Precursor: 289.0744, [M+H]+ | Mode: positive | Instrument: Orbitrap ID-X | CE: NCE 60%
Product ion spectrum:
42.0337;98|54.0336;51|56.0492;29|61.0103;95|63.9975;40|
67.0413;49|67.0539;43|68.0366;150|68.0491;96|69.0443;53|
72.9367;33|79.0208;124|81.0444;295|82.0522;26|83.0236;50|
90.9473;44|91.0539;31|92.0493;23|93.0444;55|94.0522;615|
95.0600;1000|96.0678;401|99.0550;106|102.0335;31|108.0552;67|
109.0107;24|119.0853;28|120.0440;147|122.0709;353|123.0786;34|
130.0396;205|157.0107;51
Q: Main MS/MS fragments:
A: 122.0709 C6H8N3+; 96.0678 C5H8N2+; 95.0600 C5H7N2+; 94.0522 C5H6N2+; 81.0444 C4H5N2+
Q: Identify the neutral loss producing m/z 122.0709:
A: C7H5NO2S
Q: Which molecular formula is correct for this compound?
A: C13H12N4O2S
Q: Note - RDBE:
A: 10
Q: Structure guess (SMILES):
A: c12ccnn1CCN(S(=O)(=O)c1ccc(C#N)cc1)C2
